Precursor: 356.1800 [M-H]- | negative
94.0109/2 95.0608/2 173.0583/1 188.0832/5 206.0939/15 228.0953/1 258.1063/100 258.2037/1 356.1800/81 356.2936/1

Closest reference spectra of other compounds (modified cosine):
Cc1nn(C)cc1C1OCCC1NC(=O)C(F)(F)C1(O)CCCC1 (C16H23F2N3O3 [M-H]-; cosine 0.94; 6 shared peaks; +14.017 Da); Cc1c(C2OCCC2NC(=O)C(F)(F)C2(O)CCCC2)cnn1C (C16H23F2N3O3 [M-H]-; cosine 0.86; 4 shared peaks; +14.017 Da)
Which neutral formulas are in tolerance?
C17H25F2N3O3 (+2.5 ppm), C14H29F2N3O3S (-7.0 ppm), C15H33FNO3PS (-8.4 ppm); 46 CHNOPSFCl formulas within 10 ppm
Neutral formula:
C17H25F2N3O3
Write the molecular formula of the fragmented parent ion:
C17H24F2N3O3-
For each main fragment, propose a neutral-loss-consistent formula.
258.1063 C11H14F2N3O2-, 206.0939 C10H12N3O2-, 188.0832 C10H10N3O-
Which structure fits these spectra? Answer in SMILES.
C1CCC(O)(C(F)(F)C(=O)NC2CCOC2c2cn(C)nc2C)CC1
MS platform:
Bruker timsTOF Pro 2
Energy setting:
stepped 20/40/60 eV
Collision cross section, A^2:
184.9
